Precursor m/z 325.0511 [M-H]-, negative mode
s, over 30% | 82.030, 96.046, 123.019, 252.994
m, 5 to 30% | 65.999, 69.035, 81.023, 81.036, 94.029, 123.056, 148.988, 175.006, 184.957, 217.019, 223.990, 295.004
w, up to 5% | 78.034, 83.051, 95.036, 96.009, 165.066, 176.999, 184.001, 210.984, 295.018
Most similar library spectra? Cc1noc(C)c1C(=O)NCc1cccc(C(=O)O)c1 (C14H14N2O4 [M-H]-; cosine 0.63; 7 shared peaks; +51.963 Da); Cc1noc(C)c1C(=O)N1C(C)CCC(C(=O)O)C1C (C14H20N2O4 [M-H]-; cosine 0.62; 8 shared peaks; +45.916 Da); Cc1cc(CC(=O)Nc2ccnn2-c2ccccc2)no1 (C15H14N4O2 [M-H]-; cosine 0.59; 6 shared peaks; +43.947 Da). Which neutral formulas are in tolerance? C15H16Cl2N2O2 (-1.6 ppm), C18H11FO5 (-2.1 ppm), C16H11ClN4O2 (+4.1 ppm); 102 CHNOPSFCl formulas within 10 ppm. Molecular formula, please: C15H16Cl2N2O2. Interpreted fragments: 123.019 C5H3N2O2-; 96.046 C5H6NO-; 82.030 C4H4NO-. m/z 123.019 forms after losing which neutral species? C10H12Cl2. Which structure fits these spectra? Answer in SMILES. Cc1noc(C)c1C(=O)NC(C)(C)c1ccc(Cl)c(Cl)c1. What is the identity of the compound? N-[2-(3,4-dichlorophenyl)propan-2-yl]-3,5-dimethyl-1,2-oxazole-4-carboxamide. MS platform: Bruker timsTOF Pro 2. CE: 60 eV. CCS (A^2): 174.9.
